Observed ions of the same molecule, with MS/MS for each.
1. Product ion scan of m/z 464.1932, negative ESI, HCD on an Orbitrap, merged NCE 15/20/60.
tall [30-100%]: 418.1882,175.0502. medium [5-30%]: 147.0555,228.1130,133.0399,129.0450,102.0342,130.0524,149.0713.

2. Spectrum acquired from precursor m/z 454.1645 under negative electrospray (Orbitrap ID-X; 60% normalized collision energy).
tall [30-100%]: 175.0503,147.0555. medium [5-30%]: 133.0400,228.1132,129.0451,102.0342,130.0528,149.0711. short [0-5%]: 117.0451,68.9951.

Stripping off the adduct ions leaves 419.1950 from 464.1932 as [M+HCOO]-, 419.1951 from 454.1645 as [M+Cl]-.
{"formula": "C23H25N5O3", "fragments": "from the [M+Cl]- precursor, 228.1132 C13H14N3O-; 175.0503 C9H7N2O2-; 147.0555 C8H7N2O-; 133.0400 C7H5N2O-; 129.0451 C8H5N2-", "smiles": "c1(NC(=O)Cn2nc(C(=O)N3CCCCC3)c3ccccc32)ccc(NC(C)=O)cc1", "name": "N-(4-ACETAMIDOPHENYL)-2-[3-(PIPERIDINE-1-CARBONYL)-1H-INDAZOL-1-YL]ACETAMIDE"}
